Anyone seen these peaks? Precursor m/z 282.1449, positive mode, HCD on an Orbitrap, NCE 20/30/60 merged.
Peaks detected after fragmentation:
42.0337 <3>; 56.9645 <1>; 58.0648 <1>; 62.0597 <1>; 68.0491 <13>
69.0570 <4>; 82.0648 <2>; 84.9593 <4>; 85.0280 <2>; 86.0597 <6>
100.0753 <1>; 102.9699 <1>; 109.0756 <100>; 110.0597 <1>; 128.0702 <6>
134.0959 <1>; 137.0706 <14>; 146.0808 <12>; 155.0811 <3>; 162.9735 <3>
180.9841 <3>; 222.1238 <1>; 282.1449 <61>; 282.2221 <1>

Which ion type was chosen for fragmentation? [M+H]+. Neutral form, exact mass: 281.1376. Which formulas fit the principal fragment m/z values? 146.0808 C6H12NO3+, 137.0706 C7H9N2O+, 128.0702 C6H10NO2+, 109.0756 C6H9N2+, 86.0597 C4H8NO+, 69.0570 C4H7N+, 68.0491 C4H6N+, 42.0337 C2H4N+. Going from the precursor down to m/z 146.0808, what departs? C7H8N2O. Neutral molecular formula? C13H19N3O4. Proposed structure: Cc1n[nH]c(C)c1CC(=O)N1CCOC(CC(=O)O)C1.
